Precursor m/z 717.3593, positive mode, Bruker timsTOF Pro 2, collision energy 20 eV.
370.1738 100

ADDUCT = [2M+Na]+
FORMULA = C18H25N3O4
FRAGMENTS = 370.1738 C18H25N3NaO4+
RDBE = 8
